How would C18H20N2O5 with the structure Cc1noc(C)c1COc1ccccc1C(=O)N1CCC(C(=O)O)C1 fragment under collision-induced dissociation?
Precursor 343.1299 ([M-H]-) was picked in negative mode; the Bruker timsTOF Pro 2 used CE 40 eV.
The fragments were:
ProductMz: 234.076 190.088 149.048 136.041 118.030 114.056 93.034
Relative intensity: 2 100 13 95 22 4 19
assignment: [C12H12NO4-] [C11H12NO2-] [C8H7NO2-] [C7H6NO2-] [C7H4NO-] [C5H8NO2-] [C6H5O-]
Ion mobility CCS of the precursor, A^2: 180.8
